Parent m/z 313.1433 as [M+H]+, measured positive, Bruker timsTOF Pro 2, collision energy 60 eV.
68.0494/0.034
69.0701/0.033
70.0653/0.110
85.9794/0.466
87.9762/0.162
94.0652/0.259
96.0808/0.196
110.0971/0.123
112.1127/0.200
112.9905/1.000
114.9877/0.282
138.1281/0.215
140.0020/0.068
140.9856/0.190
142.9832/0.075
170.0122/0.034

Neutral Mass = 312.1353
Candidate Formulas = C11H22ClFN4O3 (-1.4 ppm), C14H21ClN4O2 (+2.3 ppm), C7H17F5N6O2 (+8.7 ppm); 39 CHNOPSFCl formulas within 10 ppm
Formula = C14H21ClN4O2
Precursor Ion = C14H22ClN4O2+
Groups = amide; alcohol; tertiary amine; piperidine; pyrimidine; aryl chloride
Name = 5-chloro-N-[2-hydroxy-3-(4-methylpiperidin-1-yl)propyl]pyrimidine-4-carboxamide
Smiles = CC1CCN(CC(O)CNC(=O)c2ncncc2Cl)CC1
